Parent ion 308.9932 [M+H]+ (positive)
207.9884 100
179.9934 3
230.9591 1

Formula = C11H8N4OS3
Fragments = 207.9884 C9H6NOS2+; 179.9934 C8H6NS2+
Smiles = O=C(CSc1nc2ccccc2s1)Nc1nncs1
Instrument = Orbitrap ID-X
Collision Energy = 20% (normalized)
